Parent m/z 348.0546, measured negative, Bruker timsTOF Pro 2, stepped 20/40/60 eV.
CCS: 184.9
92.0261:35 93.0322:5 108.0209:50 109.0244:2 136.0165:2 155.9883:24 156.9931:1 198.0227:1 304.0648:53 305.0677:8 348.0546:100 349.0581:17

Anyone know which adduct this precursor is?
[M-H]-
Which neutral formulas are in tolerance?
C16H15NO6S (-0.4 ppm), C13H14ClF2N3O4 (-6.3 ppm), C14H14F3NO4S (+6.6 ppm), C12H14F3N5S2 (-6.9 ppm), C22H8FN3O (-9.3 ppm); 101 CHNOPSFCl formulas within 10 ppm
Neutral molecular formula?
C16H15NO6S
Which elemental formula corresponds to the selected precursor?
C16H14NO6S-
Functional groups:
carboxylic acid; phenol; sulfonamide; benzene ring
Predicted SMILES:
O=C(O)c1cc(S(=O)(=O)N2CCOc3ccccc3C2)ccc1O
